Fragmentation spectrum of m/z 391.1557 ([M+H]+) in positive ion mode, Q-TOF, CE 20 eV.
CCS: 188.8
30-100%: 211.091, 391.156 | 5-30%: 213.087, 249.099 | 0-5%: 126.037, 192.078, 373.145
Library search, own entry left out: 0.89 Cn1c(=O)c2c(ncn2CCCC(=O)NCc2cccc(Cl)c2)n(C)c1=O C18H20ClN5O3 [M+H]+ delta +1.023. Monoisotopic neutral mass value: 390.1474. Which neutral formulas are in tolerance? C17H22N6O3S (+2.6 ppm), C16H32ClFO3S2 (+4.8 ppm), C12H27ClN4O8 (-8.5 ppm), C15H27ClF3N2O2P (+8.6 ppm), C10H27N6O6PS (+8.7 ppm); 126 CHNOPSFCl formulas within 10 ppm. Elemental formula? C17H22N6O3S. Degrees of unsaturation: 10. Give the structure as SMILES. Cc1nc(CCNC(=O)CCCn2cnc3c2c(=O)n(C)c(=O)n3C)cs1. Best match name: 4-(1,3-dimethyl-2,6-dioxo-2,3,6,7-tetrahydro-1H-purin-7-yl)-N-[2-(2-methyl-1,3-thiazol-4-yl)ethyl]butanamide.
